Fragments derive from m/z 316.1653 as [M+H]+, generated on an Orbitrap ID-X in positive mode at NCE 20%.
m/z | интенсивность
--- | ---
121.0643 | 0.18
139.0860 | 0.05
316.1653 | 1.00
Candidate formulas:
C17H21N3O3 (-0.9 ppm), C9H23ClFN7O2 (-1.8 ppm), C12H22ClN7O (+1.9 ppm), C12H24F3N3OS (-3.8 ppm), C10H18FN9O2 (+4.0 ppm); 17 CHNOPSFCl formulas within 5 ppm
Give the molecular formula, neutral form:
C17H21N3O3
Main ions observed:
139.0860 C7H11N2O+; 121.0643 C8H9O+
What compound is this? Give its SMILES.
COc1ccc(CNC(=O)Cn2cnc(C(C)C)cc2=O)cc1
